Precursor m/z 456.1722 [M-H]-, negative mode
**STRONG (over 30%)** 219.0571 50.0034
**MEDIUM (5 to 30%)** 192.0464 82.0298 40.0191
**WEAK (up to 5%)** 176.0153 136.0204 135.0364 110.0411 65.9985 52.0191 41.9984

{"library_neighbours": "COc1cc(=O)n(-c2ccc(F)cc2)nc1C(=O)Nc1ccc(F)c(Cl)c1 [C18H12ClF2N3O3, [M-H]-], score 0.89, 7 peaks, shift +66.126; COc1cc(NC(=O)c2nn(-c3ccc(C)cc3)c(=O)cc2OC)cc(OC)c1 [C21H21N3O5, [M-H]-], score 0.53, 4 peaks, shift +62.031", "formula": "C27H24FN3O3", "fragments": "219.0571 C11H8FN2O2-; 52.0191 C3H2N-; 50.0034 C3N-; 40.0191 C2H2N-", "groups": "amide, methoxy, benzene ring, aryl fluoride", "smiles": "COc1cc(=O)n(-c2ccc(F)cc2)nc1C(=O)NCCC(c1ccccc1)c1ccccc1", "instrument": "Orbitrap ID-X, MSn scans merged into one pseudo-MS2", "collision_energy": "NCE 15/20/40/60 merged"}
